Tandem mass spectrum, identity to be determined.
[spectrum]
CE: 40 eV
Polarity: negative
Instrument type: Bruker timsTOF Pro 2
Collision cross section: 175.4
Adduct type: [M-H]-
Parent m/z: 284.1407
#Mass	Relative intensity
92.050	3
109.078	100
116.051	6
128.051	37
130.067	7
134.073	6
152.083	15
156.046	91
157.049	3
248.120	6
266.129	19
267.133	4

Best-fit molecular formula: C16H19N3O2
Proposed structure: CC(C)c1cc(C(=O)NC2c3ccccc3CC2O)n[nH]1
